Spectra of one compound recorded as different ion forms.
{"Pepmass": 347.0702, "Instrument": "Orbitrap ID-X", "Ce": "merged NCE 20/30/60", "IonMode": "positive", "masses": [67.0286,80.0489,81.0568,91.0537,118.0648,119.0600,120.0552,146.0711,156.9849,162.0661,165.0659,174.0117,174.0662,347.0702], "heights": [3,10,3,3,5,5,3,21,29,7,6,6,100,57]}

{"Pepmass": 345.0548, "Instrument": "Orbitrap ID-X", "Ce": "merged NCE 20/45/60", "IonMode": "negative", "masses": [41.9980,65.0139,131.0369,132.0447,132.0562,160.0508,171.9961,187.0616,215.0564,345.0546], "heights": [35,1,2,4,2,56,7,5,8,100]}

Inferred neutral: 346.0629 from 347.0702 as [M+H]+, 346.0621 from 345.0548 as [M-H]-
1. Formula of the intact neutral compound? C16H12ClFN4O2
2. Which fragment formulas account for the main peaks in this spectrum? from the [M+H]+ precursor, 174.0662 C9H8N3O+; 174.0117 C7H6ClFNO+; 162.0661 C8H8N3O+; 156.9849 C7H3ClFO+; 146.0711 C8H8N3+
3. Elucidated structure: O=C(c1cc(F)ccc1Cl)N1CCc2nc3cc[nH]n3c(=O)c2C1
